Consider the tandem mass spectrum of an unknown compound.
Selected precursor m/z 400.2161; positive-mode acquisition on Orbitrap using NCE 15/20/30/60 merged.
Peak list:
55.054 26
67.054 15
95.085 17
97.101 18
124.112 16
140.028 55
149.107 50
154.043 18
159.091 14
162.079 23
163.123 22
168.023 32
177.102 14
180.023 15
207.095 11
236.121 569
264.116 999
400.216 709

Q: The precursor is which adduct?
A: [M+H]+
Q: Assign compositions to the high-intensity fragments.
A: 264.116 C13H18N3OS+; 236.121 C12H18N3S+; 168.023 C6H6N3OS+; 149.107 C9H13N2+; 140.028 C5H6N3S+
Q: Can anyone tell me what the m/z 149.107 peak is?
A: C9H13N2+
Q: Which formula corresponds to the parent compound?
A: C21H29N5OS
Q: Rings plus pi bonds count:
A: 10
Q: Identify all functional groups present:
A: amide; aniline nitrogen; thioether; benzene ring; piperidine; pyrimidine
Q: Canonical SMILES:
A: CCC1CCCCN1c1cc(SCC(=O)Nc2ccc(N(C)C)cc2)ncn1
Q: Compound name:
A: N-[4-(DIMETHYLAMINO)PHENYL]-2-{[6-(2-ETHYLPIPERIDIN-1-YL)PYRIMIDIN-4-YL]SULFANYL}ACETAMIDE
